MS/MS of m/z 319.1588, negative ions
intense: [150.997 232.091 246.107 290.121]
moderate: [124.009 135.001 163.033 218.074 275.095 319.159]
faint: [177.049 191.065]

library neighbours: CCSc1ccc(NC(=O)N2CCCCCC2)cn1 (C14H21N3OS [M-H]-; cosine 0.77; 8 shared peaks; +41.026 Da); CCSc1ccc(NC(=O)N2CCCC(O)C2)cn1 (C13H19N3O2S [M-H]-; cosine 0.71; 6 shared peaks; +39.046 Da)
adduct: [M-H]-
formula: C16H24N4OS
fragments: 290.121 C14H18N4OS-; 246.107 C13H16N3S-; 232.091 C12H14N3S-; 163.033 C8H7N2S-; 150.997 C6H3N2OS-
smiles: CCSc1ccc(NC(=O)N2CCC3CCC(C2)N3C)cn1
instrument: Bruker timsTOF Pro 2
collision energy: 40 eV
ccs: 183.8
